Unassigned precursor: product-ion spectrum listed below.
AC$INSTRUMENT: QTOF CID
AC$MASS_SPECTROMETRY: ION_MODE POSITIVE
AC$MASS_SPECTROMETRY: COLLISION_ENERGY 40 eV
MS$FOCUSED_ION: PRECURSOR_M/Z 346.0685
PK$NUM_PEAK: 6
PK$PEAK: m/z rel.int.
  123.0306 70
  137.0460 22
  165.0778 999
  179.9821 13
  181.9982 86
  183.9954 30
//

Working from [M+H]+: M = 346.0685 - 1.0073 = 345.0612 Da.
Mass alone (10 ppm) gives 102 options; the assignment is C13H11ClF3N5O, error +2.3 ppm, RDBE 9.
MS2 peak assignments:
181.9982 C6H4ClF3N+, loss of C7H8N4O
165.0778 C7H9N4O+, loss of C6H3ClF3N
123.0306 C4H3N4O+, loss of C9H9ClF3N
Substructure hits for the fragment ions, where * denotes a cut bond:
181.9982 *c1ncc(C(F)(F)F)cc1Cl
165.0778 *C(=O)Nc1nnc2n1CCCC2
Matched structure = 3-chloro-N-{5H,6H,7H,8H-[1,2,4]triazolo[4,3-a]pyridin-3-yl}-5-(trifluoromethyl)pyridine-2-carboxamide, C13H11ClF3N5O, O=C(Nc1nnc2n1CCCC2)c1ncc(C(F)(F)F)cc1Cl
